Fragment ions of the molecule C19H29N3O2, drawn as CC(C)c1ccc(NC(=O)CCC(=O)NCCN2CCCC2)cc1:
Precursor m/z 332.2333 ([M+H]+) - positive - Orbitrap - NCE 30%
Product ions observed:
major (over 30%) | 332.2329 [C19H30N3O2+]; 261.1595 [C15H21N2O2+]; 197.1281 [C10H17N2O2+]; 126.0545 [C6H8NO2+]; 98.0961 [C6H12N+]
moderate (5 to 30%) | 314.2227 [C19H28N3O+]; 243.1490 [C15H19N2O+]; 218.1175 [C13H16NO2+]; 115.1226 [C6H15N2+]
minor (up to 5%) | 180.1377; 176.0701 [C10H10NO2+]; 168.0931; 124.0752 [C7H10NO+]; 98.0599 [C5H8NO+]; 86.0958 [C5H12N+]; 72.0805 [C4H10N+]
